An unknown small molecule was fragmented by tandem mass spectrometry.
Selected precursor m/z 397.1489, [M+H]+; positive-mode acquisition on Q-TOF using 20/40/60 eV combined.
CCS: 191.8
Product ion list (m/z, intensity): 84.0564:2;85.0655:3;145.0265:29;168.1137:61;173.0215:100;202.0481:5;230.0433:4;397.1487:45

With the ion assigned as [M+H]+, the free molecule has mass 397.1489 - 1.0073 = 396.1416.
Accurate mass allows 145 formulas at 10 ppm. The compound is C18H19F3N4O3 (+1.8 ppm, 10 rings plus double bonds).
Assign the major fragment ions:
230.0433 C10H7F3NO2+, loss of C8H13N3O
202.0481 C9H7F3NO+, loss of C9H13N3O2
173.0215 C8H4F3O+, loss of C10H16N4O2
168.1137 C8H14N3O+, loss of C10H6F3NO2
145.0265 C7H4F3+, loss of C11H16N4O3
So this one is N-{1-[(oxolan-2-yl)methyl]-1H-pyrazol-4-yl}-2-{[2-(trifluoromethyl)phenyl]formamido}acetamide, C18H19F3N4O3, with SMILES O=C(CNC(=O)c1ccccc1C(F)(F)F)Nc1cnn(CC2CCCO2)c1.
